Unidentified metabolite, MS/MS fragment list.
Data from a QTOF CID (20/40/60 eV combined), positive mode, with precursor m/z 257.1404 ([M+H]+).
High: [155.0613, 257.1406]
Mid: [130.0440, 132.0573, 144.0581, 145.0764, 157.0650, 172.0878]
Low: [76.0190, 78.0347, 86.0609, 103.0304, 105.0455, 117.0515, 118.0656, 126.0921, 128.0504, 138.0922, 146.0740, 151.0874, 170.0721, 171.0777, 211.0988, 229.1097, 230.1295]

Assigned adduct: [M+H]+. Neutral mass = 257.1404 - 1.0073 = 256.1331 Da.
Against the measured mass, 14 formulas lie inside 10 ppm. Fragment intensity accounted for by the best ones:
C11H17FN4O2 -1.7 ppm, 41%
C14H16N4O +2.8 ppm, 91%
C12H21N2O2P -3.7 ppm, 59%
C7H13FN10 +8.8 ppm, 88%
The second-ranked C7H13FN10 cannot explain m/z 86.0609, whereas C14H16N4O assigns it as C4H8NO+.
Chosen: C14H16N4O. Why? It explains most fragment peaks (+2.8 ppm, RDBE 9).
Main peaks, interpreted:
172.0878 C10H10N3+, loss of C4H7NO
170.0721 C10H8N3+, loss of C4H9NO
155.0613 C10H7N2+, loss of C4H10N2O
145.0764 C9H9N2+, loss of C5H8N2O
144.0581 C8H6N3+, loss of C6H11NO
132.0573 C7H6N3+, loss of C7H11NO
126.0921 C7H12NO+, loss of C7H5N3
105.0455 C6H5N2+, loss of C8H12N2O
103.0304 C6H3N2+, loss of C8H14N2O
Here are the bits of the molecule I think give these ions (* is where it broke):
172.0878 *C1CCN(c2cnccc2C#N)C1
170.0721 *C1CCN(c2cnccc2C#N)C1
145.0764 *c1ccncc1N1CCC(*)C1
105.0455 *c1cnccc1C#N
Note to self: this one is N#Cc1ccncc1N1CCC(N2CCCC2=O)C1, C14H16N4O.
